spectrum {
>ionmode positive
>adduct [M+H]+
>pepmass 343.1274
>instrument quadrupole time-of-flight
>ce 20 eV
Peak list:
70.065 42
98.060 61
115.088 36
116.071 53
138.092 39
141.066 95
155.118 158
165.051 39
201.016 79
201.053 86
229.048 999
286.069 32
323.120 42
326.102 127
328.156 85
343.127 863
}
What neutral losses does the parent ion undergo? H3N (ammonia) to 326.102. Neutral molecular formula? C16H17F3N2O3. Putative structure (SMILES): C=CCOc1ccc(C(F)(F)F)cc1C(=O)NC1CCC(=O)NC1.
